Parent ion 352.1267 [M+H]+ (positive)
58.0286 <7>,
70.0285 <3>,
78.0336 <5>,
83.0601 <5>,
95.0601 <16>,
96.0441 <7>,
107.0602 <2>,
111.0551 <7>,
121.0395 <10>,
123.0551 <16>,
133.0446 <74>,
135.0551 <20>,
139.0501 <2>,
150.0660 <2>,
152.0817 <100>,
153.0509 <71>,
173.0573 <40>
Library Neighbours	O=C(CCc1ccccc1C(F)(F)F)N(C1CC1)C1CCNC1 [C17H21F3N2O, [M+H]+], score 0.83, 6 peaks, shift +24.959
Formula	C17H16F3N3O2
Groups	amide; benzene ring; pyridine; trifluoromethyl
Smiles	CNC(=O)c1ccc(NC(=O)C(C)c2ccc(C(F)(F)F)cc2)nc1
Instrument	Orbitrap ID-X
Collision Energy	NCE 60%
